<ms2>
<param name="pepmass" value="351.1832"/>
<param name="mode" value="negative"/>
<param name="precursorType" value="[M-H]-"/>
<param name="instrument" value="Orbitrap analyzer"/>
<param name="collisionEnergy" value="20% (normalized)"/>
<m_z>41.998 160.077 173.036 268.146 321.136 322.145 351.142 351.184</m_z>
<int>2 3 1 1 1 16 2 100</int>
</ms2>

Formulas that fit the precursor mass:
C14H30Cl2N6 (-1.2 ppm), C11H26FN8O2P (+1.2 ppm), C20H24N4O2 (+1.6 ppm), C19H29ClN2O2 (-3.6 ppm); 20 CHNOPSFCl formulas within 5 ppm
Composition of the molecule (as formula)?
C20H24N4O2
Are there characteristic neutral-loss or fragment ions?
41.998 = cyanate
Proposed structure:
Cn1nc2c(c1CNC(=O)c1cccc(C(=O)NC3CC3)c1)CCCC2
